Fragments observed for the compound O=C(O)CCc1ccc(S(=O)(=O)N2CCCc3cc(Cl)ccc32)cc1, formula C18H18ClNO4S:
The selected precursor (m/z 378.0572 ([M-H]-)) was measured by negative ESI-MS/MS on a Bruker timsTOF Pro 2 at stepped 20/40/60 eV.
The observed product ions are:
378.058  100%
167.018  83%
168.025  61%
213.023  28%
139.994  23%
166.043  19%
103.056  16%
334.069  12%
148.053  12%
119.050  9%
230.005  6%
76.032  4%
270.106  3%
CCS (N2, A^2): 179.8
